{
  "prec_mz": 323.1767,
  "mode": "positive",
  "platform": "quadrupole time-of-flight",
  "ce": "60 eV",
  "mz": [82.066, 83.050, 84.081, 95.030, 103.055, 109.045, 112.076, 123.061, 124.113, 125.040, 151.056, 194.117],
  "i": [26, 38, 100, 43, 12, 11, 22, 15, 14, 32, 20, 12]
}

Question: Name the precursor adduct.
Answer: [M+H]+
Question: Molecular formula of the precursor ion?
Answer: C17H24FN2O3+
Question: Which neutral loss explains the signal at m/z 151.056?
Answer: C8H16N2O2
Question: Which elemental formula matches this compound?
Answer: C17H23FN2O3
Question: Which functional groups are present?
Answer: amide; primary amine; benzene ring; piperidine; aryl fluoride
Question: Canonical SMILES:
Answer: NCC1CCC(C(=O)N2CCC(Oc3ccc(F)cc3)CC2)O1
Question: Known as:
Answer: 1-[(2R,5S)-5-[4-(4-fluorophenoxy)piperidine-1-carbonyl]oxolan-2-yl]methanamine
